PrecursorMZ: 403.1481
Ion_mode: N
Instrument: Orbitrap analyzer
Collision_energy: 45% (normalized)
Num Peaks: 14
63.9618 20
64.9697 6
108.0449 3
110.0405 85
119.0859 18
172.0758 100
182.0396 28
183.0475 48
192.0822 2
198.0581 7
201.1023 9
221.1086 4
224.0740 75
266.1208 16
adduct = [M-H]-
formula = C21H25FN2O3S
smiles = Cc1cc(C)c(S(=O)(=O)N2CCCC(C(=O)Nc3ccccc3F)C2)c(C)c1
